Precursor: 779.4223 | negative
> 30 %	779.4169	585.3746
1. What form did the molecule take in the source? [M-H]-
2. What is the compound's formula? C41H64O14
3. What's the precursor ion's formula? C41H63O14-
4. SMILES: CC1(C)CCC2(C(=O)O)CCC3(C)C(=CCC4C5(C)CCC(OC6OC(C(=O)O)C(OC7OCC(O)C(O)C7O)C(O)C6O)C(C)(C)C5CCC43C)C2C1O
5. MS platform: Orbitrap ID-X
6. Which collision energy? 20% (normalized)
